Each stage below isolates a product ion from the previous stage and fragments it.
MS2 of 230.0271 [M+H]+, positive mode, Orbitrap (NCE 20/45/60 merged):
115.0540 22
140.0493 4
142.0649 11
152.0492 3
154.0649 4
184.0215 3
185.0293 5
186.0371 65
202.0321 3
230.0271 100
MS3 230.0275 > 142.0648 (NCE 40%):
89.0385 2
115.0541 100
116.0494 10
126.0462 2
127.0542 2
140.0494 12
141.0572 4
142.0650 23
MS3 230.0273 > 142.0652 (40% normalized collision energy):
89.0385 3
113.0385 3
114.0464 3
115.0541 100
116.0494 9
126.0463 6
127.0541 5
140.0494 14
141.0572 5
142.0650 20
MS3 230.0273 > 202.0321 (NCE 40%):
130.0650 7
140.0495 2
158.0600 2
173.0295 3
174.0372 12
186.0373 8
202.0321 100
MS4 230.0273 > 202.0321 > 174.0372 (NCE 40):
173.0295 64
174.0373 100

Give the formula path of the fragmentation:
C12H8NO2S+ -(CO)-> C11H8NOS+ -(CO)-> C10H8NS+
Q: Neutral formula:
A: C12H7NO2S
Q: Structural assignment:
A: O=C(O)c1cc2cc3ccccc3nc2s1
Q: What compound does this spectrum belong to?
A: Thieno[2,3-b]quinoline-2-carboxylic acid
